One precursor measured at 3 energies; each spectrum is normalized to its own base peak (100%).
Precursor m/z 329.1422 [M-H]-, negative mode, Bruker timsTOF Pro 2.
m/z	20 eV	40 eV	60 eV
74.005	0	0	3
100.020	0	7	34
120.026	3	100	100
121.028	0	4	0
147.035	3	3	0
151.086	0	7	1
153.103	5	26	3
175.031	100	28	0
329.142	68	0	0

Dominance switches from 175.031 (C9H4FN2O-) to 120.026 (C7H3FN-) across the collision energy range.
FRAGMENTS	175.031 C9H4FN2O-, 153.103 C8H13N2O-, 120.026 C7H3FN-, 100.020 C7H2N-
FORMULA	C17H19FN4O2
SMILES	CN1CC2C(CCCN2C(=O)NCc2ccc(C#N)c(F)c2)C1=O
